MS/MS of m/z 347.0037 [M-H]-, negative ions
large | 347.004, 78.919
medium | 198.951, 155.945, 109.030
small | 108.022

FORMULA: C15H13BrN2O3
FRAGMENTS: 198.951 C6H4BrN2O-, 155.945 C5H3BrN-, 109.030 C6H5O2-, 78.919 Br-
GROUPS: amide; benzene ring; pyridine; aryl bromide
SMILES: O=C(NCC1COc2ccccc2O1)c1ccncc1Br
NAME: 3-bromo-N-[(2,3-dihydro-1,4-benzodioxin-2-yl)methyl]pyridine-4-carboxamide
INSTRUMENT: Bruker timsTOF Pro 2
COLLISION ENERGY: 20/40/60 eV combined
CCS: 171.6
